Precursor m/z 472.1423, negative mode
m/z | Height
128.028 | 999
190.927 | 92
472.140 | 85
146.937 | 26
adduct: [M-H]-
formula: C23H22F3N5OS
smiles: CCc1nc2sc(C(c3ccc(F)c(F)c3)N3CCN(c4ccc(F)cc4)CC3)c(O)n2n1
instrument: Orbitrap ID-X
collision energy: 20% (normalized)
